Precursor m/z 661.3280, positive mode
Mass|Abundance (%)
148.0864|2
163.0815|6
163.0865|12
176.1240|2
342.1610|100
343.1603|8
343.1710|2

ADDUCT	[2M+Na]+
FORMULA	C17H22FN3O2
SMILES	Cc1cc(F)ccc1CCNC(=O)N1CCN(C2CC2)C(=O)C1
INSTRUMENT	Bruker timsTOF Pro 2
COLLISION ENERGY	60 eV
CCS	245.0
